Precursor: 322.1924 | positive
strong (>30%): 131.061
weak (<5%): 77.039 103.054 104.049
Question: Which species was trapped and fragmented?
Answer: [M+H]+
Question: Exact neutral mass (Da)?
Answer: 321.1841
Question: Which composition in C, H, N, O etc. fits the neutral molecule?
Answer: C20H23N3O
Question: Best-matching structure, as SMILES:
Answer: c1ccc(C2(CNCc3cccc4cn[nH]c34)CCOCC2)cc1
Question: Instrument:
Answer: Bruker timsTOF Pro 2
Question: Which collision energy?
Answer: 40 eV
Question: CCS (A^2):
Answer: 178.0
